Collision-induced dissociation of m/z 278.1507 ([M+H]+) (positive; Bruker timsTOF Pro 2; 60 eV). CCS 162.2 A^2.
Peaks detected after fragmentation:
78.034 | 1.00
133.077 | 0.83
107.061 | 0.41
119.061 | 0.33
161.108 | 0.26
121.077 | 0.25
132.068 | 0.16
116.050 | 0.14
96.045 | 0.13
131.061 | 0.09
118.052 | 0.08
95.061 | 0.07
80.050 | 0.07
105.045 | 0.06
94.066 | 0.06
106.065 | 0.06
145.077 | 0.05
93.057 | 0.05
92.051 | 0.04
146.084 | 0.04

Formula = C14H19N3O3
Smiles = O=C(O)CCNC(=O)C1CCCN(c2ccccn2)C1
